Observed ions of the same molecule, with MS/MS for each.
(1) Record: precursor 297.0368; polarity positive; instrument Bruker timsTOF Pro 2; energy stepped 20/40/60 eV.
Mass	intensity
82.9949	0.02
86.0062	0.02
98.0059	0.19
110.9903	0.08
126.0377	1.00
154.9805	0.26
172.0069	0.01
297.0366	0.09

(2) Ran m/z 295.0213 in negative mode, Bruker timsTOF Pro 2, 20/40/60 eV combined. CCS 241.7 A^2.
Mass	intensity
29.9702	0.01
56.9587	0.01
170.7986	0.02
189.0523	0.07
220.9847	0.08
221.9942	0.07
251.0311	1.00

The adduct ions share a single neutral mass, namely 296.0295 from 297.0368 as [M+H]+; 296.0286 from 295.0213 as [M-H]-.
FORMULA	C12H12N2O3S2
FRAGMENTS	from the [M+H]+ precursor, 154.9805 C6H3O3S+; 126.0377 C6H8NS+; 110.9903 C5H3OS+; 98.0059 C4H4NS+
SMILES	CCC(NC(=O)c1ccc(C(=O)O)s1)c1nccs1
